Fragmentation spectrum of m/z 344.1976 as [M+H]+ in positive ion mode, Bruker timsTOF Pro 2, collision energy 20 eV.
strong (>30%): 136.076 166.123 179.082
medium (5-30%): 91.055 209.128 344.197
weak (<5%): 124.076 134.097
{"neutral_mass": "343.1896", "formula": "C19H25N3O3", "diagnostic_ions": "91.055 = benzyl/tropylium", "smiles": "COCCN(Cc1ccccc1)C(=O)NCc1c(C)cc(C)[nH]c1=O"}
